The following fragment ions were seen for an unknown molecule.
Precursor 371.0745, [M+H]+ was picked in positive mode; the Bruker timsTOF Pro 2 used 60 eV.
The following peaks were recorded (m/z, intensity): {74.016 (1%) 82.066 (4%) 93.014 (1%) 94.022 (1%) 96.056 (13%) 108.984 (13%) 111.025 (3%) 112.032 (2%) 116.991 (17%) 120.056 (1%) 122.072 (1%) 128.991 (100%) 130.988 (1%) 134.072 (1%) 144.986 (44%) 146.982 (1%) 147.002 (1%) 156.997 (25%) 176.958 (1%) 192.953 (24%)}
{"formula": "C15H16ClFN4O2S", "smiles": "O=S(=O)(c1ccc(F)cc1Cl)N1CCC(Nc2cccnn2)CC1"}
